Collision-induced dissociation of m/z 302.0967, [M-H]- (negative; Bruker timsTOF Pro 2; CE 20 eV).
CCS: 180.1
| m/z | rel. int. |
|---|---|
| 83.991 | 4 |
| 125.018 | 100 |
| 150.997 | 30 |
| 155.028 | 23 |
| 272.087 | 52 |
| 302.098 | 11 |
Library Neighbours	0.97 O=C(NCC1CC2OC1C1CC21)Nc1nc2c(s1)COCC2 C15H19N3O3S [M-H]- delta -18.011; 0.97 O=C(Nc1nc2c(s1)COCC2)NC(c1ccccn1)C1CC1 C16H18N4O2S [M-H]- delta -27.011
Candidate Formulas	C15H17N3O2S (-0.6 ppm), C13H11F2N7 (-1.4 ppm), C12H15F2N3O4 (+3.0 ppm), C14H22ClNO2S (-6.6 ppm), C9H19F2N3O4S (-8.1 ppm); 44 CHNOPSFCl formulas within 10 ppm
Formula	C15H17N3O2S
Fragments	272.087 C14H14N3OS-, 155.028 C6H7N2OS-, 150.997 C6H3N2OS-, 125.018 C5H5N2S-, 83.991 C3H2NS-
Neutral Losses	CH2O (formaldehyde) to 272.087
Smiles	Cc1cccc(CNC(=O)Nc2nc3c(s2)COCC3)c1
